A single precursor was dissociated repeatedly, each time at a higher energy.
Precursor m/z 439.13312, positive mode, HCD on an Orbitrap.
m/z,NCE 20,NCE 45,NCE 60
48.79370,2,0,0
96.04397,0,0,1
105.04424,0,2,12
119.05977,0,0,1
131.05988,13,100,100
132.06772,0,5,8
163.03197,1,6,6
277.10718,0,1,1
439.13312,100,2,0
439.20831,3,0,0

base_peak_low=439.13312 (C24H19N6OS+); base_peak_high=131.05988 (C8H7N2+)
adduct: [M+H]+
fragments: 131.05988 C8H7N2+
formula: C24H18N6OS
smiles: COc1ccc(-c2nc3ccccc3c3nnc(SCc4cn5ccccc5n4)n23)cc1
name: 3-[({IMIDAZO[1,2-A]PYRIDIN-2-YL}METHYL)SULFANYL]-5-(4-METHOXYPHENYL)-[1,2,4]TRIAZOLO[4,3-C]QUINAZOLINE
